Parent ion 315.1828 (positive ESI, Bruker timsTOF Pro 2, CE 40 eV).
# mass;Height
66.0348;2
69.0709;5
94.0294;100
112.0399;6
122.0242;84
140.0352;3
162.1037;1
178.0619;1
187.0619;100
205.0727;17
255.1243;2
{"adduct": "[M+H]+", "formula": "C17H22N4O2", "smiles": "CC(C)Oc1cccc(C(=O)Nc2cnn(C(C)C3CC3)c2)n1"}
